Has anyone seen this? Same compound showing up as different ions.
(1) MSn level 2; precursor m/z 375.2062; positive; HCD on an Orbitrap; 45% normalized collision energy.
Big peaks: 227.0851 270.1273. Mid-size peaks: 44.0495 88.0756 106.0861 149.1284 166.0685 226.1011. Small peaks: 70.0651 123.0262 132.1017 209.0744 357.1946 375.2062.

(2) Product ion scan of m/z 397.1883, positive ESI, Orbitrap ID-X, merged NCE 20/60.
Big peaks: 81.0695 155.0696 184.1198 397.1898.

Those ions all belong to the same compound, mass 374.1989 from 375.2062 as [M+H]+; 374.1991 from 397.1883 as [M+Na]+.
So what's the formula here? C16H30N4O4S. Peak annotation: from the [M+H]+ precursor, 270.1273 C12H20N3O2S+; 227.0851 C10H15N2O2S+; 226.1011 C10H16N3OS+; 88.0756 C4H10NO+; 44.0495 C2H6N+. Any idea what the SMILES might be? NCCOCCOCCNC(=O)CCCCC1SCC2NC(=O)NC21.
